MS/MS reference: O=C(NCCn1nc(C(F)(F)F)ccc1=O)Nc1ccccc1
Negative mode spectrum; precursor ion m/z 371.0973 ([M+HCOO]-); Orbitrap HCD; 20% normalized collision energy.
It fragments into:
large (above 30% of base peak): 44.9981,163.0127 [C5H2F3N2O-]
medium (5-30%): 41.9985 [CNO-],135.0566 [C7H7N2O-],232.0341 [C8H5F3N3O2-],325.0919 [C14H12F3N4O2-]
small (below 5%): 92.0508 [C6H6N-]
